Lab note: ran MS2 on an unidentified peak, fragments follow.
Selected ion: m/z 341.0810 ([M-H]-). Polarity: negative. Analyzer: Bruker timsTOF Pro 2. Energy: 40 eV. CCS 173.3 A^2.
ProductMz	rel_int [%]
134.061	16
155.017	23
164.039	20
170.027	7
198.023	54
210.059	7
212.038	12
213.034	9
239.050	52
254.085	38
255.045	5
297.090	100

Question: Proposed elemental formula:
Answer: C14H18N2O6S
Question: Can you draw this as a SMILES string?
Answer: Cc1cc(C(N)=O)cc(S(=O)(=O)N2CCOCC2CC(=O)O)c1
